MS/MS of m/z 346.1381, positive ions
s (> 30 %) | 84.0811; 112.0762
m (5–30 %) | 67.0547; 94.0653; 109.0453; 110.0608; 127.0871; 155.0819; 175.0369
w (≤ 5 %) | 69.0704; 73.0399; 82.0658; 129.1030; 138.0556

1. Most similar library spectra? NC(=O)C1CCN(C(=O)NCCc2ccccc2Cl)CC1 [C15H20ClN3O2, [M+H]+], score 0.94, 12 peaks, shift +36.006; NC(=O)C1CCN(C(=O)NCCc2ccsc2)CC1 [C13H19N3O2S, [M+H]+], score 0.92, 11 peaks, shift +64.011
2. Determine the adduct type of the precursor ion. [M+H]+
3. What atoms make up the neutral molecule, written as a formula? C15H18F3N3O3
4. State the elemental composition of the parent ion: C15H19F3N3O3+
5. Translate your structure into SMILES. NC(=O)C1CCN(C(=O)NCc2ccccc2OC(F)(F)F)CC1
6. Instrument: Bruker timsTOF Pro 2
7. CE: 40 eV
8. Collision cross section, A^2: 170.5
